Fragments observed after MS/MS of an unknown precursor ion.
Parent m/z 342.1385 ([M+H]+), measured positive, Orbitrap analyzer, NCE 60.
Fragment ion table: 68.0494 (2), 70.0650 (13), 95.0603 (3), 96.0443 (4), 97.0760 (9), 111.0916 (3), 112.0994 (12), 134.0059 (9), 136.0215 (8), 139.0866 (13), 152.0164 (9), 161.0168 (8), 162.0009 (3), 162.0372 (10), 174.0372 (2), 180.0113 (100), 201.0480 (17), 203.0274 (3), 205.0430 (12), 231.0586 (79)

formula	C17H19N5OS
groups	amide, tertiary amine, benzene ring, piperazine, pyrazole, thiazole
smiles	O=C(c1nc2ccccc2s1)N1CCN(CCn2cccn2)CC1
